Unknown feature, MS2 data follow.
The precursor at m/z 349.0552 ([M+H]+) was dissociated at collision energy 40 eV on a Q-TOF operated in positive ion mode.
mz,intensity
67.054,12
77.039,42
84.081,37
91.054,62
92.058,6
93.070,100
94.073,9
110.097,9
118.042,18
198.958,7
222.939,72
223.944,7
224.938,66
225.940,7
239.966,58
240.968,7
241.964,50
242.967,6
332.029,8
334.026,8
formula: C16H17BrN2O2
smiles: O=C(NC1CC2CCC(C1)N2)c1cc2cc(Br)ccc2o1
